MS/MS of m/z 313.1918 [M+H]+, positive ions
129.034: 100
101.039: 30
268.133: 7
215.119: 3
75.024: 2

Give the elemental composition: C19H24N2O2. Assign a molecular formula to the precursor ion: C19H25N2O2+. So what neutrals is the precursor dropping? C2H7N (dimethylamine or ethylamine) to 268.133. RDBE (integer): 9. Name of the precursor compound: 2-(4-ethynylbenzoyl)-N,N-dimethyl-8-oxa-2-azaspiro[4.5]decan-4-amine. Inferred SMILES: C#Cc1ccc(C(=O)N2CC(N(C)C)C3(CCOCC3)C2)cc1. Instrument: Bruker timsTOF Pro 2. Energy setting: 40 eV. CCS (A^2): 178.8.
